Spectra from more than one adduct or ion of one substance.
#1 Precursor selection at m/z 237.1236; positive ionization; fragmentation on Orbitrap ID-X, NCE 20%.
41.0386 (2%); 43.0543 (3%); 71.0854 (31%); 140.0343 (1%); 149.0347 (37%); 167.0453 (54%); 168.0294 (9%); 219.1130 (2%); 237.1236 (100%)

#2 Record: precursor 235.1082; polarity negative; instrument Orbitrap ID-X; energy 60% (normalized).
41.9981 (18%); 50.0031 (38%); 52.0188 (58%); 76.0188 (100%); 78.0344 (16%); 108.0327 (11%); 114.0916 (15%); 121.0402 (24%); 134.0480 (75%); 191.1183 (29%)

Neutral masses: 236.1163 from 237.1236 as [M+H]+; 236.1155 from 235.1082 as [M-H]-.
Q: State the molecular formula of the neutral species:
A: C12H16N2O3
Q: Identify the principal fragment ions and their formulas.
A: from the [M+H]+ precursor, 167.0453 C7H7N2O3+; 149.0347 C7H5N2O2+; 71.0854 C5H11+
Q: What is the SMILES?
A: CC(C)(C)CNC(=O)c1ccc(C(=O)O)cn1
